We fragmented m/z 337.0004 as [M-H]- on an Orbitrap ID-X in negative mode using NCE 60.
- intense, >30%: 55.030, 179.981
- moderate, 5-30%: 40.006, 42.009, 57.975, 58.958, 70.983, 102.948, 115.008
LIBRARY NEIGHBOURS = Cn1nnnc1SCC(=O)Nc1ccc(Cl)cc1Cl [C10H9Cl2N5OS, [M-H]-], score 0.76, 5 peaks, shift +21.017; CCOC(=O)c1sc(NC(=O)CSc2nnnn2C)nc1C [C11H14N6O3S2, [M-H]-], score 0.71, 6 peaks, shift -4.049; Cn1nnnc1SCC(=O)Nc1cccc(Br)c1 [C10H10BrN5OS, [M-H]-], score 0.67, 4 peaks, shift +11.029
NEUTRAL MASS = 338.0078
FORMULA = C11H10N6OS3
FRAGMENTS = 57.975 CNS-
NAME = 2-[(1-methyl-1H-tetraazol-5-yl)sulfanyl]-N-[4-(2-thienyl)-1,3-thiazol-2-yl]acetamide
SMILES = Cn1nnnc1SCC(=O)Nc1nc(-c2cccs2)cs1
